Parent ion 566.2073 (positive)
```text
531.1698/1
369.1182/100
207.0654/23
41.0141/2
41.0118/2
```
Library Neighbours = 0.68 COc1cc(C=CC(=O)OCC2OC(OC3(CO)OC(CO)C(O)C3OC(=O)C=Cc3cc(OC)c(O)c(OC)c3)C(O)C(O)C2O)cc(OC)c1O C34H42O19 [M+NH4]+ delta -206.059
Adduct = [M+NH4]+
Neutral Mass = 548.1741
Formula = C23H32O15
Fragments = 369.1182 C17H21O9+, 207.0654 C11H11O4+
Class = Phenylpropanoids and polyketides > Cinnamic acids and derivatives > Hydroxycinnamic acids and derivatives
Groups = ester; phenol; alcohol; methoxy; glycoside; benzene ring
Smiles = COc1cc(C=CC(=O)OC2C(O)C(CO)OC2(CO)OC2OC(CO)C(O)C(O)C2O)cc(OC)c1O
Name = Sibiricose A6
Instrument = Orbitrap ID-X
Collision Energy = 15% (normalized)
